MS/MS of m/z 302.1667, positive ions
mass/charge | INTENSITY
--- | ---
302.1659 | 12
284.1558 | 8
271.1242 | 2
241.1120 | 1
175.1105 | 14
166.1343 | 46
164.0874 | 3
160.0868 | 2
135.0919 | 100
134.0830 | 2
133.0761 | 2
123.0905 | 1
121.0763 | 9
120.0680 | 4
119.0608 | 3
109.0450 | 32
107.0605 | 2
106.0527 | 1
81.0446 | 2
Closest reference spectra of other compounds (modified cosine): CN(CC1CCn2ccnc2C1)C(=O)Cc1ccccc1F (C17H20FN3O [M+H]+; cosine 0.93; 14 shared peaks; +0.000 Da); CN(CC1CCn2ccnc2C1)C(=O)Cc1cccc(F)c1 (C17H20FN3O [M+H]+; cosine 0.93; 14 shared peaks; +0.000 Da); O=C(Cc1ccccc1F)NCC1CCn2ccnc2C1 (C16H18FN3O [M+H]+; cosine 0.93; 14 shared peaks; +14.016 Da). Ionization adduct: [M+H]+. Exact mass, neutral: 301.1590. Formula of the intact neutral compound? C17H20FN3O. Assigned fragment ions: 284.1558 C17H19FN3+; 166.1343 C9H16N3+; 135.0919 C8H11N2+; 121.0763 C7H9N2+; 109.0450 C7H6F+. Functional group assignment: amide; benzene ring; imidazole; aryl fluoride. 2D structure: CN(CC1CCn2ccnc2C1)C(=O)Cc1ccc(F)cc1. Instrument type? Bruker timsTOF Pro 2. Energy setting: 40 eV. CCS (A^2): 164.2.
